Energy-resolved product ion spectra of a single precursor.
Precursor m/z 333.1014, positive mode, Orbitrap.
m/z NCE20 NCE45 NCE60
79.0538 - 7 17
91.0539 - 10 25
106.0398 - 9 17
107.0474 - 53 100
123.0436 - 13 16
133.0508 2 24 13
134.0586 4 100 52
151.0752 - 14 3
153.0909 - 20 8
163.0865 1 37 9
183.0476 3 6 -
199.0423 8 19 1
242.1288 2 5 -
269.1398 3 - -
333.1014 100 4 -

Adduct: [M+H]+
Formula: C15H16N4O3S
Smiles: n1cc(NS(=O)(=O)c2ccc(OCC)c(C)c2)cn2nccc12
